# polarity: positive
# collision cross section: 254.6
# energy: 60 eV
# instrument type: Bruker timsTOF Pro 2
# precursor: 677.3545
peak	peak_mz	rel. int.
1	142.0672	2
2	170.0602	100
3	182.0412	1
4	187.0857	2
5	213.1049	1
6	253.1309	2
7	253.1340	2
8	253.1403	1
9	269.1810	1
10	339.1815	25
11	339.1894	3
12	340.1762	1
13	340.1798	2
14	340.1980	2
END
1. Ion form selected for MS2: [2M+H]+
2. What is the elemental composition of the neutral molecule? C19H22N4O2
3. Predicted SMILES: Cc1ccc2cc(C(=O)N3CCCC(N4CCNC4=O)C3)ccc2n1
